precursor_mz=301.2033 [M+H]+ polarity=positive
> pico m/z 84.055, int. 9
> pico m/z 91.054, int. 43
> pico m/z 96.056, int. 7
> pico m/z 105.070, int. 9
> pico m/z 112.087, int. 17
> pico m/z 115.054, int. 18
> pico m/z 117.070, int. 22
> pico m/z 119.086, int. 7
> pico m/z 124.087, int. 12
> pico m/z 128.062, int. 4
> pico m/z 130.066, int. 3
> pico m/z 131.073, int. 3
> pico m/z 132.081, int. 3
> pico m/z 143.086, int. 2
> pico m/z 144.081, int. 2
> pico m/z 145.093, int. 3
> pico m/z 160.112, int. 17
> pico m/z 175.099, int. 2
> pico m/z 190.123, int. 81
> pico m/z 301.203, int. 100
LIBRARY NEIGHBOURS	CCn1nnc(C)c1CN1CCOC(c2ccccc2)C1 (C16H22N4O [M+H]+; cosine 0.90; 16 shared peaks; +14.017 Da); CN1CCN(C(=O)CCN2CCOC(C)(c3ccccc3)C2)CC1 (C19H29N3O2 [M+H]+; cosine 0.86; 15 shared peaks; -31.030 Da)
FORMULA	C17H24N4O
FRAGMENTS	190.123 C12H16NO+; 160.112 C11H14N+; 124.087 C6H10N3+; 117.070 C9H9+; 115.054 C9H7+; 112.087 C5H10N3+; 91.054 C7H7+; 84.055 C3H6N3+
SMILES	CCn1nnc(C)c1CN1CCOC(C)(c2ccccc2)C1
INSTRUMENT	Bruker timsTOF Pro 2
COLLISION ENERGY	20/40/60 eV combined
CCS	170.8
